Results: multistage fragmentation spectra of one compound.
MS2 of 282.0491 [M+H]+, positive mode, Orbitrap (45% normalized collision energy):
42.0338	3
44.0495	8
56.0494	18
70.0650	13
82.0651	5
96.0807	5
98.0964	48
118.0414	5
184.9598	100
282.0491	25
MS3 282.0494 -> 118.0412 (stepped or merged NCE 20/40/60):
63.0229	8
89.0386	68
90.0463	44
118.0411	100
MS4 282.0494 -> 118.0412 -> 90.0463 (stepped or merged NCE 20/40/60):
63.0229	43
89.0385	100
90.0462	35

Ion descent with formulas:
C13H17BrNO+ -(C5H11BrN)-> C8H6O+ -(CO)-> C7H6+
Q: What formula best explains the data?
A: C13H16BrNO
Q: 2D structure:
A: Brc1ccc2c(c1)CCC1(CCNCC1)O2
